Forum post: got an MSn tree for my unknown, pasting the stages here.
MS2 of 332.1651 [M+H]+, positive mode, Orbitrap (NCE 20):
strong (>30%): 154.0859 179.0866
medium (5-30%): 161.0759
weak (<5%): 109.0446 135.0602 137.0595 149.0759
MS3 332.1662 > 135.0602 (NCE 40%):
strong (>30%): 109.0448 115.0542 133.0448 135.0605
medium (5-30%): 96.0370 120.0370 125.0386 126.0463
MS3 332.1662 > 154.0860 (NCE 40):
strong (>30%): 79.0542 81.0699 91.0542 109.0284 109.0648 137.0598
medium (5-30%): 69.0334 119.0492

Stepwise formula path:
C19H23FNO3+ -(C10H15NO3)-> C9H8F+
C19H23FNO3+ -(C11H11FO)-> C8H12NO2+
{"formula": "C19H22FNO3", "smiles": "CC(C)c1ccoc1C(=O)NC1(c2cccc(F)c2)CCOCC1"}
